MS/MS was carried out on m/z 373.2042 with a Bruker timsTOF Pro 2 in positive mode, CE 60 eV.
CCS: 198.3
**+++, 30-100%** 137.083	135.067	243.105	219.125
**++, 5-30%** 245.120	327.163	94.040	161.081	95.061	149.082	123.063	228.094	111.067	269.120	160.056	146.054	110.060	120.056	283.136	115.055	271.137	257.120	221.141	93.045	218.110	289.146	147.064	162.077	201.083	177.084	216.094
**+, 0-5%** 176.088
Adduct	[M+H]+
Neutral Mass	372.1962
Formula	C20H25FN4O2
Groups	benzene ring, morpholine, pyrimidine, aryl fluoride
Smiles	Cc1cc(C2CN(c3nccc(NC4CCCOC4)n3)CCO2)ccc1F
